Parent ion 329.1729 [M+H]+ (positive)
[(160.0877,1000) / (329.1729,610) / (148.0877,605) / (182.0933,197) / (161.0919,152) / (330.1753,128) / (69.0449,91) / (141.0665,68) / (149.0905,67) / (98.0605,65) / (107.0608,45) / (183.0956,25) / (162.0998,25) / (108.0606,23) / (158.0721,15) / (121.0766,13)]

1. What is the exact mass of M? 328.1648
2. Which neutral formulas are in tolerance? C16H20N6O2 (+2.6 ppm), C10H22F2N6O4 (-4.4 ppm), C11H20F4N6O (+6.6 ppm); 45 CHNOPSFCl formulas within 10 ppm
3. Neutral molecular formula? C16H20N6O2
4. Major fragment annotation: 182.0933 C8H12N3O2+; 160.0877 C9H10N3+; 148.0877 C8H10N3+; 141.0665 C6H9N2O2+; 69.0449 C3H5N2+
5. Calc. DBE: 10
6. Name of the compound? 4-({5,7-dimethylimidazo[1,2-a]pyrimidin-3-yl}methyl)-3-(3-methyl-1,2,4-oxadiazol-5-yl)morpholine
7. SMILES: Cc1cc(C)n2c(CN3CCOCC3c3nc(C)no3)cnc2n1
8. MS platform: Bruker timsTOF Pro 2
9. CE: 20/40/60 eV combined
10. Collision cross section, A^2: 168.5
